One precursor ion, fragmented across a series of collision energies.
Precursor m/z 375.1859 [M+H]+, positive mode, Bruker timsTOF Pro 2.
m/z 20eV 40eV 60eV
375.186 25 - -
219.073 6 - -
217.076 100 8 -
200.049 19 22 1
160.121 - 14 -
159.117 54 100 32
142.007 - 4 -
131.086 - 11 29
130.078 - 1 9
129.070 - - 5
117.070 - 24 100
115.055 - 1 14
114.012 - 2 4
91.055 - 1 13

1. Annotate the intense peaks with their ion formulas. 159.117 C12H15+; 131.086 C10H11+; 117.070 C9H9+; 115.055 C9H7+; 91.055 C7H7+
2. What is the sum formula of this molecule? C19H26N4O2S
3. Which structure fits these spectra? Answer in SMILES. COCCn1cnnc1SCC(=O)NC(C)c1ccc2c(c1)CCCC2
